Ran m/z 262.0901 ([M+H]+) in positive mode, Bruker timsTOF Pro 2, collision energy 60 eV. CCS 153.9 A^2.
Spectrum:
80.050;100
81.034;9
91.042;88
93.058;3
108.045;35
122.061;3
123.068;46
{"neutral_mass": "261.0823", "precursor_ion": "C14H16NO2S+", "fragments": "123.068 C7H9NO+, 91.042 C6H5N+, 80.050 C5H6N+", "formula": "C14H15NO2S", "rdbe": "8", "groups": "methoxy; benzene ring; pyridine", "smiles": "COc1cccc(CS(=O)c2ccc(C)cc2)n1", "name": "2-methoxy-6-[(4-methylbenzenesulfinyl)methyl]pyridine"}
